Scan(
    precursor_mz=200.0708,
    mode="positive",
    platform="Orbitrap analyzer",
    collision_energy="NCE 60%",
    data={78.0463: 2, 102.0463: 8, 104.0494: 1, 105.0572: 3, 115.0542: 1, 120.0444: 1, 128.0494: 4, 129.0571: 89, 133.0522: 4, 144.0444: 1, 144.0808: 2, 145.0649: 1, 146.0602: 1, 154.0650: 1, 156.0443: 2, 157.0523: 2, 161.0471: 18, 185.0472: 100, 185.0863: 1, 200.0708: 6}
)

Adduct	[M+H]+
Precursor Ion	C12H10NO2+
Fragments	185.0472 C11H7NO2+
Neutral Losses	CH3 (a methyl radical) to 185.0472
Formula	C12H9NO2
Rdbe	9
Class	Quinolines and derivatives / Furanoquinolines
Name	Dictamnine
Smiles	COc1c2ccccc2nc2occc12
Main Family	Rutaceae
